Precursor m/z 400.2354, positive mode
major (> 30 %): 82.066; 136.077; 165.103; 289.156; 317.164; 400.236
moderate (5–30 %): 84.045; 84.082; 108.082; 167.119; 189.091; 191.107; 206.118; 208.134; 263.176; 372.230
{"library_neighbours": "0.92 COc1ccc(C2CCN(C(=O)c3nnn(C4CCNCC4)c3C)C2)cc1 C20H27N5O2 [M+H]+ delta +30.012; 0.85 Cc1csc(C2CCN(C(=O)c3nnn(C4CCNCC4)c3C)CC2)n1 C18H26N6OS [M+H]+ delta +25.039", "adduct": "[M+H]+", "formula": "C21H29N5O3", "fragments": "206.118 C12H16NO2+, 84.082 C5H10N+, 82.066 C5H8N+", "smiles": "COc1cc(OC)cc(C2CCN(C(=O)c3nnn(C4CCNCC4)c3C)C2)c1", "instrument": "Bruker timsTOF Pro 2", "collision_energy": "20/40/60 eV combined", "ccs": "198.6"}
